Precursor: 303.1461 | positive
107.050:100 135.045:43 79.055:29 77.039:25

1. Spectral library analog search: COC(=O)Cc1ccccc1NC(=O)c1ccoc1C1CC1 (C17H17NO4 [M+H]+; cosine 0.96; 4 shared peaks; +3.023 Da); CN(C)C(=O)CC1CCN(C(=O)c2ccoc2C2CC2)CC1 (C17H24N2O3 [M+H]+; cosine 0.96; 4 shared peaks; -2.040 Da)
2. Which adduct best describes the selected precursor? [M+H]+
3. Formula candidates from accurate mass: C15H18N4O3 (+3.1 ppm), C13H20F2N4S (+3.8 ppm), C11H24ClFN2O4 (-6.8 ppm), C15H21ClF2N2 (+8.9 ppm); 32 CHNOPSFCl formulas within 10 ppm
4. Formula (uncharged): C15H18N4O3
5. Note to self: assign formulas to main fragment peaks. 135.045 C8H7O2+, 107.050 C7H7O+, 79.055 C6H7+, 77.039 C6H5+
6. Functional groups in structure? amide, piperidine, furan
7. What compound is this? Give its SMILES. Nc1nnc(C2CCCN(C(=O)c3ccoc3C3CC3)C2)o1
8. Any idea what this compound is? 5-[1-(2-cyclopropylfuran-3-carbonyl)piperidin-3-yl]-1,3,4-oxadiazol-2-amine
9. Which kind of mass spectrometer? Bruker timsTOF Pro 2
10. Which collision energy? 40 eV
11. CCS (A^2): 169.3
